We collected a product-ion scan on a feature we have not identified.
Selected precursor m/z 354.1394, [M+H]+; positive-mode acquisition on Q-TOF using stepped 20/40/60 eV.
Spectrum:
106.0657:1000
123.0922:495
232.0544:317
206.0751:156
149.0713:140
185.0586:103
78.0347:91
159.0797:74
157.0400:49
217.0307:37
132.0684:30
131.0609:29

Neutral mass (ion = [M+H]+): 354.1394 - 1.0073 = 353.1321 Da.
formula_candidates=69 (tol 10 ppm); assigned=C18H19N5OS; error=+3.1 ppm; rdbe=12
Fragment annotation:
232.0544 C11H10N3OS+, loss of C7H10N2
206.0751 C10H12N3S+, loss of C8H8N2O
149.0713 C8H9N2O+, loss of C10H11N3S
123.0922 C7H11N2+, loss of C11H9N3OS
106.0657 C7H8N+, loss of C11H12N4OS
Likely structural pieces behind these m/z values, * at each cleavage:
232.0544 *C(=O)Nc1c(SC)cnn1-c1ccccc1
206.0751 *Nc1c(SC)cnn1-c1ccccc1
149.0713 *C(=O)NC(C)c1ccccn1
123.0922 *NC(C)c1ccccn1
It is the C18H19N5OS compound drawn as CSc1cnn(-c2ccccc2)c1NC(=O)NC(C)c1ccccn1.
